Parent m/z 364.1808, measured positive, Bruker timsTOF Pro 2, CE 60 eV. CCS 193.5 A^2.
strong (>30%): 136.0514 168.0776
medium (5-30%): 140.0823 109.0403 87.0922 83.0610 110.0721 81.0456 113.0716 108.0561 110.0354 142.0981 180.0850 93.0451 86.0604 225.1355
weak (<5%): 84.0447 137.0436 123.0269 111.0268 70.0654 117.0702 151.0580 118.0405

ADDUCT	[M+H]+
NEUTRAL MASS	363.1729
PRECURSOR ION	C17H26N5O2S+
FRAGMENTS	168.0776 C7H10N3O2+, 140.0823 C6H10N3O+, 136.0514 C6H6N3O+
FORMULA	C17H25N5O2S
RDBE	8
GROUPS	methoxy; tertiary amine; urea; thiophene; pyrazole
SMILES	COCCn1cc(NC(=O)NCC(C)N2CCc3sccc3C2)cn1
NAME	3-[1-(2-methoxyethyl)-1H-pyrazol-4-yl]-1-(2-{4H,5H,6H,7H-thieno[3,2-c]pyridin-5-yl}propyl)urea
